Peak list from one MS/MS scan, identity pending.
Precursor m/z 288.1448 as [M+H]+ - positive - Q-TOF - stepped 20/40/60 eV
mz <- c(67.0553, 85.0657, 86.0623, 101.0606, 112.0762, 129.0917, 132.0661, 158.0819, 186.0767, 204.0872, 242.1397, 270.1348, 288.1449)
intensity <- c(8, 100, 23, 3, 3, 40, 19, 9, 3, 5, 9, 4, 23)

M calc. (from [M+H]+): 288.1448 - 1.0073 = 287.1375 Da
Candidates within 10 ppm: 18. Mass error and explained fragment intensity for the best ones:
C13H21NO6 +2.2 ppm, 42%
C11H23F2NO3S +3.0 ppm, 37%
C11H18FN5O3 -6.4 ppm, 32%
C12H22N3O3P -8.2 ppm, 32%
Since C13H21NO6 explains more fragment intensity than any rival, it was chosen (+2.2 ppm, RDBE 4).
Annotated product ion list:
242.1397 C12H20NO4+, loss of formic acid (or H2O + CO) (CH2O2)
132.0661 C5H10NO3+, loss of C8H12O3
129.0917 C7H13O2+, loss of C6H9NO4
86.0623 C4H8NO+, loss of C9H14O5
85.0657 C5H9O+, loss of C8H13NO5
Interpreted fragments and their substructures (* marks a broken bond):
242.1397 *C1COCCN1C(=O)C(C)OCC1CCCO1
132.0661 *N1CCOCC1C(=O)O
129.0917 *C(C)OCC1CCCO1
86.0623 *C1COCCN1*
Compound: 4-{2-[(oxolan-2-yl)methoxy]propanoyl}morpholine-3-carboxylic acid. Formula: C13H21NO6. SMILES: C(C)(OCC1CCCO1)C(=O)N1CCOCC1C(=O)O.
